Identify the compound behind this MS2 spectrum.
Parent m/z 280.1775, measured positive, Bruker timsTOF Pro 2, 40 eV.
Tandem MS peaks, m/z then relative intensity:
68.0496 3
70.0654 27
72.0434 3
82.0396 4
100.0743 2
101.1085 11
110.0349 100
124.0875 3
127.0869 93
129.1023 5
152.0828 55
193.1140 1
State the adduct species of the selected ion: [M+H]+. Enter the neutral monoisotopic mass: 279.1695. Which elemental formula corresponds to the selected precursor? C13H22N5O2+. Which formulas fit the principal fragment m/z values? 152.0828 C7H10N3O+, 127.0869 C6H11N2O+, 110.0349 C4H4N3O+, 101.1085 C5H13N2+, 70.0654 C4H8N+. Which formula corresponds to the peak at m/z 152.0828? C7H10N3O+. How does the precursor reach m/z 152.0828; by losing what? C6H12N2O. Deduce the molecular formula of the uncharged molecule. C13H21N5O2. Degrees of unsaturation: 6. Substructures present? lactam; urea; pyrazole. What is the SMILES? CCCn1cc(NC(=O)N2CCCN(C)C(=O)C2)cn1.
